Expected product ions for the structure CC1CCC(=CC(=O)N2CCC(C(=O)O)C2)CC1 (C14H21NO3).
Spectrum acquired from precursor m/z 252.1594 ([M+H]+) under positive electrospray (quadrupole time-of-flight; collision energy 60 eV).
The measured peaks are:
[65.0393,13]
[67.0545,71]
[70.0652,13]
[77.0388,100]
[79.0545,61]
[81.0340,16]
[81.0702,57]
[91.0547,70]
[93.0699,38]
[95.0859,24]
[107.0859,6]
[109.1009,9]
CCS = 160.8
